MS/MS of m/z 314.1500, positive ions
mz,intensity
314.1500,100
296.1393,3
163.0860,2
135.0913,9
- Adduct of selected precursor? [M+H]+
- Formulas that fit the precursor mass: C8H21FN7O3P (-0.1 ppm), C17H19N3O3 (+0.3 ppm), C9H21ClFN7O2 (-0.7 ppm), C12H22F3N3OS (-2.7 ppm), C12H20ClN7O (+3.0 ppm); 17 CHNOPSFCl formulas within 5 ppm
- What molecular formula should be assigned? C17H19N3O3
- Structure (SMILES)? O=C(Cc1cn2c(n1)CCCC2)NCc1ccc(C(=O)O)cc1
- Compound: 4-[(2-{5H,6H,7H,8H-imidazo[1,2-a]pyridin-2-yl}acetamido)methyl]benzoic acid
- Instrument: Orbitrap ID-X
- Collision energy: NCE 20
